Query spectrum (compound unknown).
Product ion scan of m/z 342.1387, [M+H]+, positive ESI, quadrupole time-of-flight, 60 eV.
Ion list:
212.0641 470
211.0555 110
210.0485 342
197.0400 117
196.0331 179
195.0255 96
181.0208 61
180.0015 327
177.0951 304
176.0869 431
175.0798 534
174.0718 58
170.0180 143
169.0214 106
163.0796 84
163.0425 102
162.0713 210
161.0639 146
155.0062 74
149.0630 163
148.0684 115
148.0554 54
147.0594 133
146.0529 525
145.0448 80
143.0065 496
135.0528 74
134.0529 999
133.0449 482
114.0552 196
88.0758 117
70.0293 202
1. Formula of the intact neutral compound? C16H21ClFN3O2
2. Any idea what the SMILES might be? CN1CCC(NC(=O)N2CCOCC2)C1c1ccc(Cl)c(F)c1
3. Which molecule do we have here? N-[2-(4-chloro-3-fluorophenyl)-1-methylpyrrolidin-3-yl]morpholine-4-carboxamide
